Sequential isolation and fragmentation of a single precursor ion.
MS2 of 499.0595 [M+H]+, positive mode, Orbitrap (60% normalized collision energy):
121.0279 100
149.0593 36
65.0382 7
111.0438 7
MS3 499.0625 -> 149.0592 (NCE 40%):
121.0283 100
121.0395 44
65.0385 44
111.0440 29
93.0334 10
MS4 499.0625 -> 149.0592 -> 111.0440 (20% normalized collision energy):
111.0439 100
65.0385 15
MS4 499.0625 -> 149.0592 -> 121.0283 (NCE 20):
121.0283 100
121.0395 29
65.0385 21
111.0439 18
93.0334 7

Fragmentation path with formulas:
C21H24IO6+ -(C12H15IO4)-> C9H9O2+ -(C3H2)-> C6H7O2+
C21H24IO6+ -(C12H15IO4)-> C9H9O2+ -(C2H4)-> C7H5O2+
Write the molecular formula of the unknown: C21H23IO6. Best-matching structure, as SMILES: c1(OCC)cc(OCC)c(I)c(OC(=O)c2ccc(OCC)cc2)c1C(C)=O. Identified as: 2-acetyl-3,5-diethoxy-6-iodophenyl4-ethoxybenzoate.
